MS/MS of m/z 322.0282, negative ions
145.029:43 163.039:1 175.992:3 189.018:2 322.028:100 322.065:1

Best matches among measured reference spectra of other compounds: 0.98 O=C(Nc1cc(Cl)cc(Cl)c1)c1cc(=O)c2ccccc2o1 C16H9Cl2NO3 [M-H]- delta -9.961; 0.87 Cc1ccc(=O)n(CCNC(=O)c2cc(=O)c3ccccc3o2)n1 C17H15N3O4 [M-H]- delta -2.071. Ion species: [M-H]-. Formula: C16H9N3O3S. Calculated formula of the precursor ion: C16H8N3O3S-. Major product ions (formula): 175.992 C7H2N3OS-. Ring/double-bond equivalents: 14. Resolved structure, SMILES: O=C(Nc1ccc2nsnc2c1)c1coc2ccccc2c1=O. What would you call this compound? N-(2,1,3-benzothiadiazol-5-yl)-4-oxo-4H-chromene-3-carboxamide. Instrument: Orbitrap ID-X. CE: NCE 20%.
